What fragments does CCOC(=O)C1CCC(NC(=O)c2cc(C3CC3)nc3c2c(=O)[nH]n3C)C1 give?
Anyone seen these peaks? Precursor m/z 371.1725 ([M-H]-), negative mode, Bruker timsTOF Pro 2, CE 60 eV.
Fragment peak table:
pico m/z 173.060, int. 100; pico m/z 118.030, int. 21; pico m/z 144.046, int. 15; pico m/z 243.089, int. 14;
pico m/z 159.056, int. 5; pico m/z 132.045, int. 4; pico m/z 116.050, int. 4; pico m/z 117.059, int. 4;
pico m/z 188.084, int. 4; pico m/z 198.055, int. 3; pico m/z 284.127, int. 3; pico m/z 356.148, int. 2;
pico m/z 213.077, int. 2
CCS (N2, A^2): 193.5
